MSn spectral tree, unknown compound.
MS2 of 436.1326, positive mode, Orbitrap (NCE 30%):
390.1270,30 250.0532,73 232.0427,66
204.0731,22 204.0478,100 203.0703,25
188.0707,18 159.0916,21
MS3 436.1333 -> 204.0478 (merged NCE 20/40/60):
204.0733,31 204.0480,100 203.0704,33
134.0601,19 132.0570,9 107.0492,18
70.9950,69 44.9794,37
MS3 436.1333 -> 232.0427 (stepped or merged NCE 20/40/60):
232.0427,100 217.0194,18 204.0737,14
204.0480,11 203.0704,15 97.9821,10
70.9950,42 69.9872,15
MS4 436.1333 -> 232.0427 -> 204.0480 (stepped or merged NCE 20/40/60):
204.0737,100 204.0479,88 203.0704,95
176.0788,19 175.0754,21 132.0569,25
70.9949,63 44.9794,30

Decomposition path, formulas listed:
C23H22N3O4S+ -(C12H12N2O3)-> C11H10NOS+
C23H22N3O4S+ -(C11H12N2O2)-> C12H10NO2S+ -(CO)-> C11H10NOS+
{"adduct": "[M+H]+", "formula": "C23H21N3O4S", "class": "Organic acids and derivatives > Carboxylic acids and derivatives", "smiles": "COc1ccccc1-c1nc(CC(=O)NC(Cc2c[nH]c3ccccc23)C(=O)O)cs1"}
